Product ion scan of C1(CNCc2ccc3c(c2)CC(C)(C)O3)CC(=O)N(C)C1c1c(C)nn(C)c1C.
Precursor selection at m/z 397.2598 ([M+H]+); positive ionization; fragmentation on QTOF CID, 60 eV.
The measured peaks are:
#m/z intensidad asignación
91.0544 40 C7H7+
105.0700 8 C8H9+
119.0496 57 C8H7O+
128.0617 4 C10H8+
133.0650 9 C9H9O+
133.1014 4 C10H13+
143.0859 11 C11H11+
161.0963 100 C11H13O+
CCS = 206.1
